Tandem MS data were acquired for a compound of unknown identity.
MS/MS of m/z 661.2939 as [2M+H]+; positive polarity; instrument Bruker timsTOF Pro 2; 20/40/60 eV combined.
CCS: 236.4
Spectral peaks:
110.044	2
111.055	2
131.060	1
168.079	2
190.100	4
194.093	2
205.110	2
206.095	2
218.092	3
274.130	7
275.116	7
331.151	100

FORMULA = C15H18N6O3
SMILES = Cc1noc(C2CCCN(c3c(C#N)c(=O)n(C)c(=O)n3C)C2)n1
